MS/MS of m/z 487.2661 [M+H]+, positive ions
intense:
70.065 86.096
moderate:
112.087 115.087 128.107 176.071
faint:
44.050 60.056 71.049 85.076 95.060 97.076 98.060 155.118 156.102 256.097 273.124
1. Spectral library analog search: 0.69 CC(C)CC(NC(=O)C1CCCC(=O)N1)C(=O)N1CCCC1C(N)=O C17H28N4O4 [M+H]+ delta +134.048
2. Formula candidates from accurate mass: C24H34N6O5 (-0.5 ppm), C18H35N10O4P (+1.6 ppm), C26H41Cl2FN2O (+1.7 ppm), C17H40ClN8O4P (-2.1 ppm); 81 CHNOPSFCl formulas within 5 ppm
3. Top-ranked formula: C24H34N6O5
4. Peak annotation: 176.071 C10H10NO2+, 128.107 C7H14NO+, 112.087 C5H10N3+, 86.096 C5H12N+, 70.065 C4H8N+
5. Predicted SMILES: CC(=O)NC(CC(C)C)C(=O)NC(CCCN=C(N)N)C(=O)Nc1ccc2c(C)cc(=O)oc2c1
6. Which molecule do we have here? Ac-Leu-Arg-AMC
7. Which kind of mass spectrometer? Orbitrap ID-X
8. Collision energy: 60% (normalized)
